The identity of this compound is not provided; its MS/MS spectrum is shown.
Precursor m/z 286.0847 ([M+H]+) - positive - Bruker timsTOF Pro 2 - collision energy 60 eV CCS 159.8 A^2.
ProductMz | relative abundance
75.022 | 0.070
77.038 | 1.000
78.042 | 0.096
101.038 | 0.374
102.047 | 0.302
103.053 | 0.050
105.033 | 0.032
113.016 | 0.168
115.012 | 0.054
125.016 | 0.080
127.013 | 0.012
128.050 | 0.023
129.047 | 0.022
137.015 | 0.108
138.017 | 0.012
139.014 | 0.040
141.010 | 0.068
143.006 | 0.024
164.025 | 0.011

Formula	C13H16ClNO4
Groups	carboxylic acid; amide; benzene ring; aryl chloride
Smiles	CCOCC(=O)NC(CC(=O)O)c1ccccc1Cl
